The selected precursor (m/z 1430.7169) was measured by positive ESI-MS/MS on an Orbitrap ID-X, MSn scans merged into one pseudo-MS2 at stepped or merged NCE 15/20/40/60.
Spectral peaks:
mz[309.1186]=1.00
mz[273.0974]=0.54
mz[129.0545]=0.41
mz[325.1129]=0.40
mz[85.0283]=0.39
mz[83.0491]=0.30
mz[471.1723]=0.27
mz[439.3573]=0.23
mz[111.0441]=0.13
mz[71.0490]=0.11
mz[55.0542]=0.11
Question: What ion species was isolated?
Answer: [M+NH4]+
Question: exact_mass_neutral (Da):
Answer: 1412.6824
Question: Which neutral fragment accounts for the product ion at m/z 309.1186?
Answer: C54H91NO23
Question: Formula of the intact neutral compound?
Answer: C66H108O32
Question: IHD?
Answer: 13
Question: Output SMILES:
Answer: CC1OC(OC2C(CO)OC(OCC3OC(OC(=O)C45CCC(C)(C)CC4C4=CCC6C7(C)CCC(OC8OC(CO)C(O)C(OC9OC(CO)C(O)C(O)C9O)C8O)C(C)(C)C7CCC6(C)C4(C)CC5)C(O)C(O)C3O)C(O)C2O)C(O)C(O)C1OC1OC(CO)C(O)C(O)C1O
